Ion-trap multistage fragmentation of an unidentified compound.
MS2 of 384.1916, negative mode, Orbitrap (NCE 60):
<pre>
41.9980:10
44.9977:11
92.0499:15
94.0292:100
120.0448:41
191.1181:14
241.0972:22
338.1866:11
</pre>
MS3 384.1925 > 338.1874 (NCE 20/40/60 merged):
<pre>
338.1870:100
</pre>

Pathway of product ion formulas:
C21H26N3O4- -(CH2O2)-> C20H24N3O2-
Identify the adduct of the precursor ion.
[M+HCOO]-
What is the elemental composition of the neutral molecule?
C20H25N3O2
Suggested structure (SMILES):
CCc1ccc(NC(=O)c2ccc(=O)n(CCN3CCCC3)c2)cc1
Substance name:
N-(4-ETHYLPHENYL)-6-OXO-1-[2-(PYRROLIDIN-1-YL)ETHYL]-1,6-DIHYDROPYRIDINE-3-CARBOXAMIDE
